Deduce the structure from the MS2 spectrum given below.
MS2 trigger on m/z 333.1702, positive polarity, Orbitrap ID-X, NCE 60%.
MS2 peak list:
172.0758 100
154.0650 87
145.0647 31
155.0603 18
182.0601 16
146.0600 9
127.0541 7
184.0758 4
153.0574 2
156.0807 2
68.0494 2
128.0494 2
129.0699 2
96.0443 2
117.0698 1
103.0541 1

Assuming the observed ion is [M+H]+, M is 333.1702 - 1.0073 = 332.1629 Da.
My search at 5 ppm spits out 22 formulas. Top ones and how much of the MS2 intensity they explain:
C10H18F2N10O -1.2 ppm, 90%
C13H17FN10 +2.3 ppm, 44%
C20H20N4O -2.4 ppm, 100%
Highest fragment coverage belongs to C20H20N4O, which deviates by -2.4 ppm and has RDBE 13.
Fragments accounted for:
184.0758 C12H10NO+, loss of C8H11N3
182.0601 C12H8NO+, loss of C8H13N3
155.0603 C10H7N2+, loss of C10H14N2O
154.0650 C11H8N+, loss of C9H13N3O
146.0600 C9H8NO+, loss of C11H13N3
In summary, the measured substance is c1c(C)cnn1C1CCN(C(=O)c2cncc(-c3ccccc3)c2)C1, of composition C20H20N4O.
